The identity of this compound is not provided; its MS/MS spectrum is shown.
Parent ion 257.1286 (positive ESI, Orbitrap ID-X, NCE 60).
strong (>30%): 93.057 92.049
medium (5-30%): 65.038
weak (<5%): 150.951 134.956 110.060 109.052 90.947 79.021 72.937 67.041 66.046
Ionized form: [M+H]+. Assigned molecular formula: C15H16N2O2. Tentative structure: CCC(=O)Nc1cccc(OCc2cccnc2)c1.
